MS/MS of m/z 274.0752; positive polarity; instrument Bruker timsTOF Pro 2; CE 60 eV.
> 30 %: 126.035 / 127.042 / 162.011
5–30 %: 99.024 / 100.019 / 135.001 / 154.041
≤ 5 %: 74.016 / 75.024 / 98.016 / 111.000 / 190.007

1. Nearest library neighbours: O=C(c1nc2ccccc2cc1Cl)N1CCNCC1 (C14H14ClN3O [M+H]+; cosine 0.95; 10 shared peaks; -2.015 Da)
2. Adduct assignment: [M+H]+
3. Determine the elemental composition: C14H12ClN3O
4. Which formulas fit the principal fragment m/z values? 190.007 C10H5ClNO+, 162.011 C9H5ClN+, 127.042 C9H5N+, 126.035 C9H4N+
5. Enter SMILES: CN(CCC#N)C(=O)c1cc(Cl)cc2cccnc12
